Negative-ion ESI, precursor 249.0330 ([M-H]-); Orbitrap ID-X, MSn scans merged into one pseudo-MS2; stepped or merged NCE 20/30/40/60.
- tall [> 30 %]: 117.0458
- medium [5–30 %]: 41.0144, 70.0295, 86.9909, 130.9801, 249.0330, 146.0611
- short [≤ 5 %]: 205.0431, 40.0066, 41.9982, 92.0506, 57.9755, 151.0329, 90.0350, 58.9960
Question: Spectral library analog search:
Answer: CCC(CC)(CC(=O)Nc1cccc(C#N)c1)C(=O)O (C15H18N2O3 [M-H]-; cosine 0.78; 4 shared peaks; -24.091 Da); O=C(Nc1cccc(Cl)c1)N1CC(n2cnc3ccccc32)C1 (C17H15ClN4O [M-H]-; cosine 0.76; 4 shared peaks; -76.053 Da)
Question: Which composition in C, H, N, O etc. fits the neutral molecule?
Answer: C11H10N2O3S
Question: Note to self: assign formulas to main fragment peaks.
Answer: 117.0458 C7H5N2-; 86.9909 C3H3OS-; 41.0144 CHN2-
Question: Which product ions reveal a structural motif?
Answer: 41.9982 = cyanate
Question: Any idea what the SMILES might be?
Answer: O=C(O)CC1SC(Nc2ccccc2)=NC1=O
Question: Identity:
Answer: 2-[4-oxo-2-(phenylimino)-1,3-thiazolidin-5-yl]acetic acid
